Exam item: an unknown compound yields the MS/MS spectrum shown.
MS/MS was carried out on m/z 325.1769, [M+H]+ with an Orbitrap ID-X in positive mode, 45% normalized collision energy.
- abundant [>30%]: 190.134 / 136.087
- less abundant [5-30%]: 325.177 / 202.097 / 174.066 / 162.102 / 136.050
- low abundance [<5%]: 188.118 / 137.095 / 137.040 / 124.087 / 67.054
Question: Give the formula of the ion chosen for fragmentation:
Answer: C17H21N6O+
Question: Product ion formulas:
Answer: 202.097 C11H12N3O+; 190.134 C11H16N3+; 174.066 C9H8N3O+; 136.087 C7H10N3+; 136.050 C6H6N3O+
Question: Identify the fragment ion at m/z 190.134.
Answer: C11H16N3+
Question: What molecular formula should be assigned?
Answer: C17H20N6O
Question: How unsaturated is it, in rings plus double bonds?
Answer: 11
Question: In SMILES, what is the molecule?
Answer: CCc1cc(N2CCC(n3c(=O)[nH]c4cccnc43)CC2)ncn1
